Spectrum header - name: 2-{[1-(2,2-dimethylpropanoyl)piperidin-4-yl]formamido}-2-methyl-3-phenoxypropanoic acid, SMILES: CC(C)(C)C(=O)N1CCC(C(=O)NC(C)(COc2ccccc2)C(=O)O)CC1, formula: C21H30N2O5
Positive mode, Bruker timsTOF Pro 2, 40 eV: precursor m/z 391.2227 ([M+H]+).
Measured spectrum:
high, over 30%: 112.076, 150.092
mid, 5 to 30%: 84.081, 133.065
low, up to 5%: 168.138, 105.070, 82.066, 196.133, 196.097, 94.065
CCS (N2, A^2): 191.3
